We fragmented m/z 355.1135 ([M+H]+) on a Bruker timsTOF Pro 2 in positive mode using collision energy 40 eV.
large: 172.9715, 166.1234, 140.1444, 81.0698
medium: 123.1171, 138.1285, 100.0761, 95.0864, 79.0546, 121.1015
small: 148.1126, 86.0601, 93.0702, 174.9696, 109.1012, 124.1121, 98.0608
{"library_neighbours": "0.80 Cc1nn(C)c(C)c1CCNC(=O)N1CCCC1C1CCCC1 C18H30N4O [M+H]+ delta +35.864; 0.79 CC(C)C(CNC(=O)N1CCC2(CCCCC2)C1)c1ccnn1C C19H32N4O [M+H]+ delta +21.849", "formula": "C15H23BrN4O", "precursor_ion": "C15H24BrN4O+", "fragments": "172.9715 C5H6BrN2+, 166.1234 C10H16NO+, 140.1444 C9H18N+, 123.1171 C9H15+, 81.0698 C6H9+", "smiles": "Cn1cc(Br)c(CNC(=O)N2CCC(C3CCCC3)C2)n1"}
